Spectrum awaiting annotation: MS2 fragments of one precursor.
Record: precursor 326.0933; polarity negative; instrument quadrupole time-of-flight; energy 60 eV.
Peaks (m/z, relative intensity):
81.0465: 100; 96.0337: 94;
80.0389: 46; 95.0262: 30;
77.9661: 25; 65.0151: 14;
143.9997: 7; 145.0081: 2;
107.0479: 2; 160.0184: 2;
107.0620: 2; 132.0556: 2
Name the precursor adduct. [M-H]-
Exact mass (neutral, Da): 327.1001
Exercise: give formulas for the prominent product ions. 95.0262 C4H3N2O-, 81.0465 C4H5N2-, 80.0389 C4H4N2-, 77.9661 NO2S-, 65.0151 C3HN2-
What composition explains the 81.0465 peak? C4H5N2-
Neutral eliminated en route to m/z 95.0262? C8H13N3O3S
Which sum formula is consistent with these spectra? C12H17N5O4S
Unsaturation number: 7
Best-matching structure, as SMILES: Cc1noc(C2CCC(CNS(=O)(=O)c3cnc(C)[nH]3)O2)n1
